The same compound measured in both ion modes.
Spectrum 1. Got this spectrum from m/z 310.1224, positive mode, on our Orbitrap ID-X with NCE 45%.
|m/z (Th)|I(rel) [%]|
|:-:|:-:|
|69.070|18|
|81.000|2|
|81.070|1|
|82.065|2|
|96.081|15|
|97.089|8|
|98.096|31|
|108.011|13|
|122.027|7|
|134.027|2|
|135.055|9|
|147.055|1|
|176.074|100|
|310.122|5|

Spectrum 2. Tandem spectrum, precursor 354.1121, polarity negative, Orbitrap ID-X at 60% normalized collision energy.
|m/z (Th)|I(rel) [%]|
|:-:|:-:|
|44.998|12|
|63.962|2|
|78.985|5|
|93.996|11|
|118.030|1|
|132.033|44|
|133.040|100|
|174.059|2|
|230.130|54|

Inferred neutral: 309.1151 from 310.1224 as [M+H]+; 309.1139 from 354.1121 as [M+HCOO]-
{"formula": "C14H19N3O3S", "fragments": "from the [M+H]+ precursor, 176.074 C7H14NO2S+; 108.011 C2H6NO2S+; 98.096 C6H12N+; 96.081 C6H10N+; 69.070 C5H9+", "smiles": "CS(=O)(=O)N1CCC(CNc2nc3ccccc3o2)CC1"}
